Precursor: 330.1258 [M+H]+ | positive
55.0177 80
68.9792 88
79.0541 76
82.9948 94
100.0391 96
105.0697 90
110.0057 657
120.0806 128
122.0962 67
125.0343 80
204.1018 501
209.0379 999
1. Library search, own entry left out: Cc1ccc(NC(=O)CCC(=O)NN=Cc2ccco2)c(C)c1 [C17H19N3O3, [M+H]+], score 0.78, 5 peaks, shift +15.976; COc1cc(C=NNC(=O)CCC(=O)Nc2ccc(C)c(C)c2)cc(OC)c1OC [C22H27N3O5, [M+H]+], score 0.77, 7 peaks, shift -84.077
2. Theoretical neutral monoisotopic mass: 329.1198
3. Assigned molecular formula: C17H19N3O2S
4. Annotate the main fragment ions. 209.0379 C9H9N2O2S+; 204.1018 C12H14NO2+; 120.0806 C8H10N+; 110.0057 C5H4NS+; 100.0391 C4H6NO2+
5. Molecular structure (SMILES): c1(NC(=O)CCC(=O)NN=Cc2cccs2)ccc(C)c(C)c1
6. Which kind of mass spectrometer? Orbitrap ID-X, MSn scans merged into one pseudo-MS2
7. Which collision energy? stepped or merged NCE 15/20/40/60
